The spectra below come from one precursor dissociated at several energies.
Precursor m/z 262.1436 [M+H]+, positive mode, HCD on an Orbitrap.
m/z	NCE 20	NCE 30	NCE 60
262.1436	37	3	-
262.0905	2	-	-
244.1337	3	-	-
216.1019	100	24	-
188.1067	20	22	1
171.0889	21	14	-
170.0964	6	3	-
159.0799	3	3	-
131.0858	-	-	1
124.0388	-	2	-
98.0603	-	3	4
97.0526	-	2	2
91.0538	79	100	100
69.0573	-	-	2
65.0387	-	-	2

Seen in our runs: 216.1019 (C13H14NO2+) tops the low-energy scan, 91.0538 (C7H7+) tops the high-energy scan.
Which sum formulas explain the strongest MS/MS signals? 216.1019 C13H14NO2+, 188.1067 C12H14NO+, 171.0889 C8H13NO3+, 91.0538 C7H7+. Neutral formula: C15H19NO3. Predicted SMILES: CCOC(=O)C1CCN(Cc2ccccc2)CC1=O. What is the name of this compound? Ethyl 1-benzyl-3-oxopiperidine-4-carboxylate.
